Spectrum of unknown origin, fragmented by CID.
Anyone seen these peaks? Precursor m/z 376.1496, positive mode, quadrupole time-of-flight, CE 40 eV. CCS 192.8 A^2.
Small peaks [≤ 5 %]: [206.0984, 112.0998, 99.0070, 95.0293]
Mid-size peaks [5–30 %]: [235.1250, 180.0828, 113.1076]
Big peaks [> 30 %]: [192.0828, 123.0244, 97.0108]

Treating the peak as [M+H]+ leaves a neutral of 376.1496 - 1.0073 = 375.1423 Da.
Of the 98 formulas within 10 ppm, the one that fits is C19H22FN3O2S (+1.7 ppm, RDBE 10).
Here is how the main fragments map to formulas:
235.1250 C13H16FN2O+, loss of C6H7NOS
192.0828 C11H11FNO+, loss of C8H12N2OS
180.0828 C10H11FNO+, loss of C9H12N2OS
123.0244 C7H4FO+, loss of C12H19N3OS
97.0108 C5H5S+, loss of C14H18FN3O2
Conclusion: 2-[4-(4-fluorobenzoyl)-1,4-diazepan-1-yl]-N-[(thiophen-2-yl)methyl]acetamide, C19H22FN3O2S, O=C(CN1CCCN(C(=O)c2ccc(F)cc2)CC1)NCc1cccs1.
